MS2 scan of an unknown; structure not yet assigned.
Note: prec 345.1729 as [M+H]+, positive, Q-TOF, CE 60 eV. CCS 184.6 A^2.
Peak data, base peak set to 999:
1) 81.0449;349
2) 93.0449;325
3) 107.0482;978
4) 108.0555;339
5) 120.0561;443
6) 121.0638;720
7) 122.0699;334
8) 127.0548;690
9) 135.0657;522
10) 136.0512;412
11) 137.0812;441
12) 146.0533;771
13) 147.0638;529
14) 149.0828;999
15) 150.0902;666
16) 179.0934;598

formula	C18H21FN4O2
groups	alcohol; aniline nitrogen; benzene ring; morpholine; pyrrolidine; pyrimidine; aryl fluoride
smiles	OC1CC(c2ccc(F)cc2)N(c2ccnc(N3CCOCC3)n2)C1
